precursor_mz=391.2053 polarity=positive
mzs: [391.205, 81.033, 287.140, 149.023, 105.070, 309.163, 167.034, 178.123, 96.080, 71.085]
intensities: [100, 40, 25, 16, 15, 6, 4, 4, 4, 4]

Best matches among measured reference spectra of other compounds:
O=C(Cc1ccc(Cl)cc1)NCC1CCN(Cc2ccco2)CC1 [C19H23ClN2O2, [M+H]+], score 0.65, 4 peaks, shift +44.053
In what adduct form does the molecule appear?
[M+H]+
From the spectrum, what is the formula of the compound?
C21H30N2O3S
Compound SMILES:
Cc1cc(C)c(C)c(S(=O)(=O)NCC2CCN(Cc3ccco3)CC2)c1C
Instrument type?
Orbitrap ID-X
Collision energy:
NCE 20%
